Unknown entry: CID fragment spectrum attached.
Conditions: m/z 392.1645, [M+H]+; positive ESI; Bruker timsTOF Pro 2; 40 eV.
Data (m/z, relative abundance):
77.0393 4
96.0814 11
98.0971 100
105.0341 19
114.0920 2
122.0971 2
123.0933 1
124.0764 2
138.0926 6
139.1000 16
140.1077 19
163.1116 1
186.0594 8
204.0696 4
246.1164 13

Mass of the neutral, [M+H]+ basis: 392.1645 - 1.0073 = 391.1572 Da
Formula: C19H25N3O4S, +1.7 ppm, RDBE 9 (one of 106 candidates at 10 ppm).
Annotated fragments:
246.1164 C11H20NO3S+, loss of C8H6N2O
140.1077 C8H14NO+, loss of C11H12N2O3S
139.1000 C8H13NO+, loss of C11H13N2O3S
105.0341 C7H5O+, loss of C12H21N3O3S
98.0971 C6H12N+, loss of C13H14N2O4S
Fragment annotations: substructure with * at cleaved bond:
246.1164 *C1CCCCCN1C(=O)CS(=O)(=O)C(C)C
140.1077 *CC(=O)N1CCCCCC1*
139.1000 *CC(=O)N1CCCCCC1*
98.0971 *C1CCCCCN1*
Taken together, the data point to CC(C)S(=O)(=O)CC(=O)N1CCCCCC1c1noc(-c2ccccc2)n1 (C19H25N3O4S).
